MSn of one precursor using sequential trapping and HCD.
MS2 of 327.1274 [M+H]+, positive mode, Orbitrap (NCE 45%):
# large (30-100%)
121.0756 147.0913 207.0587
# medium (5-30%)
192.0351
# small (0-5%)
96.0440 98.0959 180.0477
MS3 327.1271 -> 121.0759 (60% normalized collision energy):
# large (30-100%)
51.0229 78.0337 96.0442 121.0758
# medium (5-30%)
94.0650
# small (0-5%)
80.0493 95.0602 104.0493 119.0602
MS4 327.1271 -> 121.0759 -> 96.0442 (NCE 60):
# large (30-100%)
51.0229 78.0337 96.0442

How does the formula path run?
C17H19N4OS+ -(C10H10N2OS)-> C7H9N2+
Formula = C17H18N4OS
Name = 5-methoxy-2-[4-(pyridin-2-yl)piperazin-1-yl]-1,3-benzothiazole
Smiles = COc1ccc2sc(N3CCN(c4ccccn4)CC3)nc2c1
